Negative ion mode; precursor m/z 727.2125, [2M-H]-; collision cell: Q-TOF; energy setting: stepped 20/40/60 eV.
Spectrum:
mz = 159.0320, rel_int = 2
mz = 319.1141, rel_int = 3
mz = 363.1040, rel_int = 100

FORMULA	C17H20N2O5S
SMILES	COc1ccc(S(=O)(=O)N2CCCC(CC(=O)O)C2)c2ncccc12
